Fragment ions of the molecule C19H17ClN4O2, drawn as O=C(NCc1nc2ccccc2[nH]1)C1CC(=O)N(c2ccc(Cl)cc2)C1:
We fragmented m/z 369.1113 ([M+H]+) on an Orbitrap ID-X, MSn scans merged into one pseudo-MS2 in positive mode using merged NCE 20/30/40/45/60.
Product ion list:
51.023 6
77.039 6
95.049 15
104.049 15
131.060 100
140.026 16
230.093 27
369.111 26
